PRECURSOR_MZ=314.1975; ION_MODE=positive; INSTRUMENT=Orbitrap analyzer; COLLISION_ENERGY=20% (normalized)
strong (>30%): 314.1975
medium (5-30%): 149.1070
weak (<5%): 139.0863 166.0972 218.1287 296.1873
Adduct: [M+H]+
Formula: C17H23N5O
Smiles: CN(C)c1ccnc(C(=O)N2CCCCC2c2ccnn2C)c1
